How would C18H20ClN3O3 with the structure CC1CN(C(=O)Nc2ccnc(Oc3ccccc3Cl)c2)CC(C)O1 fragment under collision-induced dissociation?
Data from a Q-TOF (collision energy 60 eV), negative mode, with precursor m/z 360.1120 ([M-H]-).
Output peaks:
#,Mass,height
1,126.9951,100
2,202.0058,15
3,245.0139,13
4,90.0348,5
CCS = 204.5
